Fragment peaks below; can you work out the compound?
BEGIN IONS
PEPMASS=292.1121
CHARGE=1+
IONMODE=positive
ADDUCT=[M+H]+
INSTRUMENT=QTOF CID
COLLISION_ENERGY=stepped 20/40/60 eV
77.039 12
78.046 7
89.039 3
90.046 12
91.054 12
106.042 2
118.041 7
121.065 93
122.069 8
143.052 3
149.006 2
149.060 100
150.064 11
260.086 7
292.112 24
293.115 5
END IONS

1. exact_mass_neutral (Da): 291.1041
2. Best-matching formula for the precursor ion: C14H18N3O2S+
3. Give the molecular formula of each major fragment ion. 149.060 C9H9O2+, 121.065 C8H9O+, 91.054 C7H7+
4. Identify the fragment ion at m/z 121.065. C8H9O+
5. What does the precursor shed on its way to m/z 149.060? C5H9N3S
6. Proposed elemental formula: C14H17N3O2S
7. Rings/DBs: 8
8. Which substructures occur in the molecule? ester, methoxy, thioether, benzene ring
9. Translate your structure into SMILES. COC(=O)c1ccc(CSc2nc(C(C)C)n[nH]2)cc1
